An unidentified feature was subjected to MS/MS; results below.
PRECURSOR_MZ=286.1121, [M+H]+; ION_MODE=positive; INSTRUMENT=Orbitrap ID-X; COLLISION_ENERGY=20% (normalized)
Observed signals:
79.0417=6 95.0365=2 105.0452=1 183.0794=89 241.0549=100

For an [M+H]+ ion, the uncharged species has mass 286.1121 - 1.0073 = 285.1048 Da.
5 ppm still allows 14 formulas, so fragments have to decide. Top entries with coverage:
C14H15N5S 0.0 ppm, 99%
C8H14F3N5O3 -0.2 ppm, 55%
C13H17ClFN3O +1.4 ppm, 55%
C9H18F2N3O3P -2.0 ppm, 55%
C11H16FN5OS -4.0 ppm, 55%
Preferred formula C14H15N5S -- 0.0 ppm, RDBE 10, strongest fragment support.
Diagnostic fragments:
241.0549 C12H9N4S+, loss of dimethylamine or ethylamine (C2H7N)
183.0794 C11H9N3+, loss of C3H7N2S
79.0417 C5H5N+, loss of C9H11N4S
Fragment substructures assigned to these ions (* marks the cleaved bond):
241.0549 *C(=S)NN=C(c1ccccn1)c1ccccn1
183.0794 *N=C(c1ccccn1)c1ccccn1
Which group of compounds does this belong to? Pyridines and derivatives
So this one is Dp44mT, C14H15N5S, with SMILES c1cccnc1C(=NNC(=S)N(C)C)c1ccccn1.
